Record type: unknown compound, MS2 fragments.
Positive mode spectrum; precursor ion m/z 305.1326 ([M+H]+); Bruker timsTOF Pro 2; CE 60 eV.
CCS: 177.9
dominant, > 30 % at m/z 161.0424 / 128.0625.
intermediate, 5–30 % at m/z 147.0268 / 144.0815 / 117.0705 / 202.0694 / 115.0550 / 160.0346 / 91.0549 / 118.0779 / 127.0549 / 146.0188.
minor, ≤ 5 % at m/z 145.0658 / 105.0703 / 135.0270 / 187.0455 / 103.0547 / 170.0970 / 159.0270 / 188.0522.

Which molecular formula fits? C16H20N2O2S. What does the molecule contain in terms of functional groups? amide; alcohol; benzene ring; thiazole. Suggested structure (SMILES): Cc1ccc(-c2nc(C)sc2CC(=O)NC(C)CO)cc1. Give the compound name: N-(1-hydroxypropan-2-yl)-2-[2-methyl-4-(4-methylphenyl)-1,3-thiazol-5-yl]acetamide.
